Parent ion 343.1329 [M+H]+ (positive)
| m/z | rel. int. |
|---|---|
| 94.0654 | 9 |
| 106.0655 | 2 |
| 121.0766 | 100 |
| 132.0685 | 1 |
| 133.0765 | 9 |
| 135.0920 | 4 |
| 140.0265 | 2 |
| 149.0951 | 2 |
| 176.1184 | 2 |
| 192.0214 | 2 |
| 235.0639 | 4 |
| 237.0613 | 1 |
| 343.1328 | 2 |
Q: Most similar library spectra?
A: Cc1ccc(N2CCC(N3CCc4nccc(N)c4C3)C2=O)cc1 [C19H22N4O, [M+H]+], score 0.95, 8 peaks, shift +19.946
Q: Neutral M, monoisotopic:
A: 342.1247
Q: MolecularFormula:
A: C18H19ClN4O
Q: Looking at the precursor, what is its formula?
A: C18H20ClN4O+
Q: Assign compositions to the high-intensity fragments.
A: 235.0639 C12H12ClN2O+; 135.0920 C8H11N2+; 133.0765 C8H9N2+; 121.0766 C7H9N2+; 94.0654 C6H8N+
Q: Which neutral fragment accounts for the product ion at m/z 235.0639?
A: C6H8N2
Q: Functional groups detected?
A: lactam, tertiary amine, benzene ring, pyridine, aryl chloride
Q: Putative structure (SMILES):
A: Nc1ccnc2c1CN(C1CCN(c3ccc(Cl)cc3)C1=O)CC2
Q: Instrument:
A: Bruker timsTOF Pro 2
Q: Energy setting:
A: 40 eV
Q: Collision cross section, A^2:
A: 185.1
